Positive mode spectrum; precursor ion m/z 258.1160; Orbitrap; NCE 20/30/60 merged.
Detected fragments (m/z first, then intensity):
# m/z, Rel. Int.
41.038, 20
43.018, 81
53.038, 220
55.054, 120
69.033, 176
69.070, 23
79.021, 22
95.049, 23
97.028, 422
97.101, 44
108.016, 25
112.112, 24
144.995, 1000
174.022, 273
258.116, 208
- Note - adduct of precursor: [M+H]+
- Precursor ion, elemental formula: C12H20NO3S+
- Which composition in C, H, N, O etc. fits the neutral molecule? C12H19NO3S
- Rings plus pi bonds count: 4
- What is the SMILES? CCC1(CC)CN(S(=O)(=O)c2ccc(C)o2)C1
